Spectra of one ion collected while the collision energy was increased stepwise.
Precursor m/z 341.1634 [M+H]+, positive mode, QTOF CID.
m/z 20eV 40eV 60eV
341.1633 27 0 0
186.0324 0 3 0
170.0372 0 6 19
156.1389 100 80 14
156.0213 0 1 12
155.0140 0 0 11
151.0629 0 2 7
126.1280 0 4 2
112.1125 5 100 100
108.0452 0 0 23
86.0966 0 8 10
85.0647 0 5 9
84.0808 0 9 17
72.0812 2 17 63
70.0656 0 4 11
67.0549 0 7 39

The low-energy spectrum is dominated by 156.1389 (C9H18NO+), the high-energy spectrum by 112.1125 (C7H14N+).
Q: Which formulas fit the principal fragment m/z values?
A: 170.0372 C8H9ClNO+; 156.1389 C9H18NO+; 156.0213 C7H7ClNO+; 112.1125 C7H14N+; 108.0452 C6H6NO+; 86.0966 C5H12N+; 84.0808 C5H10N+; 72.0812 C4H10N+
Q: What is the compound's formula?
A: C17H25ClN2O3
Q: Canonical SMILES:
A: COc1ccc(NC(=O)C(NC2CCOCC2)C(C)C)cc1Cl
